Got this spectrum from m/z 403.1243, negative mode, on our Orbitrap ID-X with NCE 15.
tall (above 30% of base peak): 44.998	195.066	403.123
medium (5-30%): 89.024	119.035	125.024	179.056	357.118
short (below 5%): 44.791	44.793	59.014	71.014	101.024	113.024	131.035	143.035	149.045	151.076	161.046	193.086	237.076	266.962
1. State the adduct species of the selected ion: [M+HCOO]-
2. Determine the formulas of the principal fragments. 357.118 C16H21O9-; 195.066 C10H11O4-; 179.056 C6H11O6-; 161.046 C6H9O5-; 125.024 C6H5O3-; 119.035 C4H7O4-; 89.024 C3H5O3-; 44.998 CHO2-
3. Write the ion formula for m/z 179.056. C6H11O6-
4. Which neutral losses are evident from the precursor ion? CH2O2 (formic acid from the adduct) to 357.118
5. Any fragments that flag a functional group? 113.024 = hexuronic-acid or hexose ring fragment
6. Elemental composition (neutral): C16H22O9
7. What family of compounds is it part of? Carbohydrates and carbohydrate conjugates
8. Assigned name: Sweroside
9. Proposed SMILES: C=CC1C(OC2OC(CO)C(O)C(O)C2O)OC=C2C(=O)OCCC21
